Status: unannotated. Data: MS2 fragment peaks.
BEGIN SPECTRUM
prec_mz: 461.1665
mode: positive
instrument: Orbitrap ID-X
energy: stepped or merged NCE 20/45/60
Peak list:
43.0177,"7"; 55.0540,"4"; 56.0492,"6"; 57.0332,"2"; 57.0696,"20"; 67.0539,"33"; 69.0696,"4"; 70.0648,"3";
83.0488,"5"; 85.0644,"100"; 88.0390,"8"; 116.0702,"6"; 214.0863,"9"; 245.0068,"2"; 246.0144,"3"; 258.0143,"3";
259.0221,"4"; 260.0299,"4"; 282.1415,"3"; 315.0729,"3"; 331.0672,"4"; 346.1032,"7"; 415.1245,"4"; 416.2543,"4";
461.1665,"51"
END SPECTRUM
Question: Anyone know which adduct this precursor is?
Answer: [M+H]+
Question: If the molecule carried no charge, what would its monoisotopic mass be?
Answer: 460.1592
Question: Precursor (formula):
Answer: C19H27F2N4O5S+
Question: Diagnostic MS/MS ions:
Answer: 57.0696 = butyl cation
Question: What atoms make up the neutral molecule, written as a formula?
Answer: C19H26F2N4O5S
Question: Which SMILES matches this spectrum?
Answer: CCOC(=O)N1CCN(c2nc(F)c3c(c2F)S(=O)(=O)CCN3CC2CCCO2)CC1
